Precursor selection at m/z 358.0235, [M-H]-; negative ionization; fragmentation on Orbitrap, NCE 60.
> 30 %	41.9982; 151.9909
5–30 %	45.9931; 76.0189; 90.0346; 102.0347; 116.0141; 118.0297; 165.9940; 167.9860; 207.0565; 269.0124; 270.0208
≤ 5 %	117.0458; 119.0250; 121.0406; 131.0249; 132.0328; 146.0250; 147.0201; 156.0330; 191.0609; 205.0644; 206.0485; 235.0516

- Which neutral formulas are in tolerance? C15H10N3O6P (+0.2 ppm), C16H10ClN3O5 (-0.3 ppm), C13H13NO9S (-0.9 ppm), C10H5F4N9S (-4.7 ppm); 64 CHNOPSFCl formulas within 5 ppm
- What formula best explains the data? C16H10ClN3O5
- Give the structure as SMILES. O=C1NC(=O)C(c2ccccc2[N+](=O)[O-])=C1Nc1ccc(O)c(Cl)c1
- What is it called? 3-[(3-chloro-4-hydroxyphenyl)amino]-4-(2-nitrophenyl)-2,5-dihydro-1H-pyrrole-2,5-dione
